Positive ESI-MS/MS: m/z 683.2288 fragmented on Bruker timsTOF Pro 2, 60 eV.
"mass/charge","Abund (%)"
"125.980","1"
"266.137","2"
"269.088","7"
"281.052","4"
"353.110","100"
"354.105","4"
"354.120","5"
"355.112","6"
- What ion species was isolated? [2M+Na]+
- MolecularFormula: C15H17F3N2O3
- Peak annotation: 269.088 C11H13F3N2NaO+
- What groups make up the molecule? carboxylic acid, amide, pyridine, piperidine, trifluoromethyl
- SMILES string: O=C(O)CCC1CCCN(C(=O)c2ncccc2C(F)(F)F)C1
